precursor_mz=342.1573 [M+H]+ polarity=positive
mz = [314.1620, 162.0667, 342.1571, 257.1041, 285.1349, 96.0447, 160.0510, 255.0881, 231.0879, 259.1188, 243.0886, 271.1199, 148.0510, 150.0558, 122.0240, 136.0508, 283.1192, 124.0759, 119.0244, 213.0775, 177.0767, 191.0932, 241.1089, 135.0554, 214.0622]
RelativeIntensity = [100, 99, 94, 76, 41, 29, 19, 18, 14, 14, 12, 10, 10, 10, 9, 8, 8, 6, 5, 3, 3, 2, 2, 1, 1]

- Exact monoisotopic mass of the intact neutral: 341.1488
- Predicted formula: C17H19N5O3
- Interpreted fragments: 314.1620 C16H20N5O2+, 285.1349 C15H17N4O2+, 257.1041 C13H13N4O2+, 162.0667 C8H8N3O+, 96.0447 C5H6NO+
- Which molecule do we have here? 2-cyclobutyl-N-[6-(3-oxopiperazin-1-yl)pyridin-3-yl]-1,3-oxazole-4-carboxamide
- Identify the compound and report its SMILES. o1cc(C(=O)Nc2ccc(N3CCNC(=O)C3)nc2)nc1C1CCC1
- Which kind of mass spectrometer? Bruker timsTOF Pro 2
- CE: stepped 20/40/60 eV
- CCS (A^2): 193.6
